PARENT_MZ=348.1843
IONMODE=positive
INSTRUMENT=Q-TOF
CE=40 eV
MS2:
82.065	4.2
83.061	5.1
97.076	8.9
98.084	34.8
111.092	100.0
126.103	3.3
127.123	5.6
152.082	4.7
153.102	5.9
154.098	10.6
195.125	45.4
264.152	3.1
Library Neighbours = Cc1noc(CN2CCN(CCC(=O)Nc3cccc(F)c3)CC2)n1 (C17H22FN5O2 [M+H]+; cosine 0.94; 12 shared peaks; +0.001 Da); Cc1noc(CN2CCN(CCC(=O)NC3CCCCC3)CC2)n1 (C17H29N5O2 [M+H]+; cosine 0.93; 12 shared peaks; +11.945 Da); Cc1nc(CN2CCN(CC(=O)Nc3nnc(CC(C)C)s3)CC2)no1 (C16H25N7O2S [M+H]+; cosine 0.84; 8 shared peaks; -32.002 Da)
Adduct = [M+H]+
Formula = C17H22FN5O2
Precursor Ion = C17H23FN5O2+
Fragments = 153.102 C8H13N2O+, 152.082 C7H10N3O+, 127.123 C7H15N2+, 111.092 C6H11N2+, 98.084 C5H10N2+, 97.076 C5H9N2+, 83.061 C4H7N2+, 82.065 C5H8N+
Groups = amide; tertiary amine; benzene ring; piperazine; aryl fluoride
Smiles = Cc1noc(CN2CCN(CCC(=O)Nc3ccccc3F)CC2)n1
Name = N-(2-fluorophenyl)-3-{4-[(3-methyl-1,2,4-oxadiazol-5-yl)methyl]piperazin-1-yl}propanamide
